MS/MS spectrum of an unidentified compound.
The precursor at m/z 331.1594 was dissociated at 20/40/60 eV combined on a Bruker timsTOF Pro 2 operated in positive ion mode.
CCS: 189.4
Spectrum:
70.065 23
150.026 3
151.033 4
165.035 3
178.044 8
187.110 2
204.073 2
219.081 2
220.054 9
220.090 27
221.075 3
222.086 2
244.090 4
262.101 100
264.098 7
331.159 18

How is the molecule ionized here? [M+H]+. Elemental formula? C17H22N4OS. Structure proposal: O=C(CC1CCCN1)Nc1ccc2nc(N3CCCC3)sc2c1.
